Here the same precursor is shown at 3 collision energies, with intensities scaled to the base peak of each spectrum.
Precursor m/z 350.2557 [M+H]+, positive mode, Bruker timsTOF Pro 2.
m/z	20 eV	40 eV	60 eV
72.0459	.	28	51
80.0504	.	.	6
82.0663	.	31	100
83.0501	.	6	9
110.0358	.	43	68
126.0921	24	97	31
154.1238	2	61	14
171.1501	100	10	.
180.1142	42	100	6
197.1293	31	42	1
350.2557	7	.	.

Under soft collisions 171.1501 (C9H19N2O+) leads; under hard collisions 82.0663 (C5H8N+) leads.
1. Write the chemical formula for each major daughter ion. 197.1293 C10H17N2O2+; 180.1142 C9H14N3O+; 171.1501 C9H19N2O+; 154.1238 C9H16NO+; 126.0921 C7H12NO+; 110.0358 C4H4N3O+; 82.0663 C5H8N+; 72.0459 C3H6NO+
2. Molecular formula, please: C18H31N5O2
3. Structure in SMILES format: CC(C)CCn1ccc(NC(=O)N2CCC(CC(=O)N(C)C)CC2)n1
